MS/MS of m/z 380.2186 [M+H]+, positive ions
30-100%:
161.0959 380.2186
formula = C20H25N7O
smiles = C1CN(c2ncnc3c2nnn3C)CCN1C(=O)c1ccc(C(C)(C)C)cc1
instrument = Orbitrap ID-X
collision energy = NCE 20
